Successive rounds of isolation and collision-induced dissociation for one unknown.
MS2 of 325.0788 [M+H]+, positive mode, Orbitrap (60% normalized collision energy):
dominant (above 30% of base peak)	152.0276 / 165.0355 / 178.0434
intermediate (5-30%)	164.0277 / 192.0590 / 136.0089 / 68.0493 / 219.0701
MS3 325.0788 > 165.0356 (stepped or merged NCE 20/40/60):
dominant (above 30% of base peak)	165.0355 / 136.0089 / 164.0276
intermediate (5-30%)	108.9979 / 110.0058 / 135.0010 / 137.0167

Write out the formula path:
C13H17N4O2S2+ -(C6H10NO2S)-> C7H7N3S+
Formula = C13H16N4O2S2
Smiles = O=S(=O)(C1CC1)N1CCN(c2ncnc3sccc23)CC1
